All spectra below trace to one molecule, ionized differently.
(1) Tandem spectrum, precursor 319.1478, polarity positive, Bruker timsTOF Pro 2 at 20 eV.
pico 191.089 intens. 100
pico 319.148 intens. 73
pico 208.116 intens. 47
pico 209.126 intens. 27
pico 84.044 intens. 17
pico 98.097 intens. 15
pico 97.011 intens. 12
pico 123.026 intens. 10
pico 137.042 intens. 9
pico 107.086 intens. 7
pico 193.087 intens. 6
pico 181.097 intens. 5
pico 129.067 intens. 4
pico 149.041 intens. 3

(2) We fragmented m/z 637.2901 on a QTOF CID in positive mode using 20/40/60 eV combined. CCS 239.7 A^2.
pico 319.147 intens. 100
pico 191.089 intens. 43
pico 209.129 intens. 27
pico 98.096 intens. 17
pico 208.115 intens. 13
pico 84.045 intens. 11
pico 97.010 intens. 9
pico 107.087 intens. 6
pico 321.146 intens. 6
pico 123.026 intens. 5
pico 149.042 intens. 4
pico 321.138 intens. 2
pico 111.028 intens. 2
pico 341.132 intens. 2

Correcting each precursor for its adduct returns 318.1405 from 319.1478 as [M+H]+, 318.1414 from 637.2901 as [2M+H]+.
{"formula": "C17H22N2O2S", "fragments": "from the [M+H]+ precursor, 208.116 C12H18NS+, 191.089 C12H15S+, 123.026 C7H7S+, 98.097 C6H12N+, 84.044 C4H6NO+", "smiles": "O=C1CCC(C(=O)N2CCCCCC2C=Cc2cccs2)N1", "name": "5-{2-[2-(thiophen-2-yl)ethenyl]azepane-1-carbonyl}pyrrolidin-2-one"}
